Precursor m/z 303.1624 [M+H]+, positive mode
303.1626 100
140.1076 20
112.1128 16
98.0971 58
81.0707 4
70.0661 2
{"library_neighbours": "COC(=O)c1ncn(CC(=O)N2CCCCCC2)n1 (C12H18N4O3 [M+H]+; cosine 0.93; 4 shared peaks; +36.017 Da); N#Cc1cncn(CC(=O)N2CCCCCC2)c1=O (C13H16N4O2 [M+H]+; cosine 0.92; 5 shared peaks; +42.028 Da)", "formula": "C16H19FN4O", "fragments": "140.1076 C8H14NO+, 112.1128 C7H14N+, 98.0971 C6H12N+, 81.0707 C6H9+", "rdbe": "9", "smiles": "C(=O)(Cn1cc(-c2ccccc2F)nn1)N1CCCCC1C", "name": "2-[4-(2-fluorophenyl)-1H-1,2,3-triazol-1-yl]-1-(2-methylpiperidin-1-yl)ethan-1-one", "instrument": "Bruker timsTOF Pro 2", "collision_energy": "20/40/60 eV combined", "ccs": "175.1"}
